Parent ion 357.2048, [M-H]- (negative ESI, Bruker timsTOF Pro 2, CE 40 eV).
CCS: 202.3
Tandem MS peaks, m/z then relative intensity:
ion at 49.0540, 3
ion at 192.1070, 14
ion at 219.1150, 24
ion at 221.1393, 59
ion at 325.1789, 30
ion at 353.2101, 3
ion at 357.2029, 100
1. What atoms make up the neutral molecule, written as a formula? C18H26N6O2
2. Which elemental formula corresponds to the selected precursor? C18H25N6O2-
3. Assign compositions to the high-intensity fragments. 325.1789 C17H21N6O-, 221.1393 C11H17N4O-
4. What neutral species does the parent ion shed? CH4O (methanol) to 325.1789
5. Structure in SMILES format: COCc1n[nH]c(C2CN(C(=O)c3c(C)nn(C)c3C)CC2C2CC2)n1
